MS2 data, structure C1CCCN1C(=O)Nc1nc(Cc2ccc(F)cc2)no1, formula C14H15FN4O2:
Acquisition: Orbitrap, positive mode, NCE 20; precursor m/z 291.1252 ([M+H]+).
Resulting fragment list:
strong (>30%): 151.067 [C8H8FN2+] 109.045 [C7H6F+] 98.060 [C5H8NO+]
medium (5-30%): 291.125 [C14H16FN4O2+] 177.046 [C9H6FN2O+] 141.066 115.087 [C5H11N2O+] 97.076 [C5H9N2+] 72.081 [C4H10N+]
weak (<5%): 220.052 [C10H7FN3O2+] 55.054 [C4H7+]
